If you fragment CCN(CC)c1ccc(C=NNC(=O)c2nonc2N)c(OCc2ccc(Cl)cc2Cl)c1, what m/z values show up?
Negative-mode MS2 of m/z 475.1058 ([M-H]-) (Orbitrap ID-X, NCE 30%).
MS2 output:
41.9980 6 CNO-
57.0088 15
83.0118 32
84.0196 100 C2H2N3O-
127.0254 5
257.1035 6
274.1060 7
